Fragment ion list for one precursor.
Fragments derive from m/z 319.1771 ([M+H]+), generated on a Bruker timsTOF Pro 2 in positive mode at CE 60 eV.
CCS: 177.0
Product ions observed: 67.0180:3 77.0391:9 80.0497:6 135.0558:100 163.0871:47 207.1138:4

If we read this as [M+H]+, the neutral should be 319.1771 - 1.0073 = 318.1698 Da.
23 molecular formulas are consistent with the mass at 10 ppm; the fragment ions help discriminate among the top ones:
C9H22N10OS -0.2 ppm, 100%
C16H22N4O3 +2.0 ppm, 100%
C10H23N8O2P +5.2 ppm, 100%
C9H19FN10O2 +6.8 ppm, 100%
Tie-break: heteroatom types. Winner C16H22N4O3 (+2.0 ppm, RDBE 8); runner-up C9H22N10OS needs more element kinds.
Fragments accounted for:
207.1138 C11H15N2O2+, loss of C5H8N2O
163.0871 C9H11N2O+, loss of C7H12N2O2
135.0558 C7H7N2O+, loss of C9H16N2O2
80.0497 C5H6N+, loss of C11H17N3O3
67.0180 C4H3O+, loss of C12H20N4O2
Conclusion: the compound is CCn1nc(C(=O)N2CC(O)(CC#N)C2)c2c1C(C)OC(C)C2, formula C16H22N4O3.
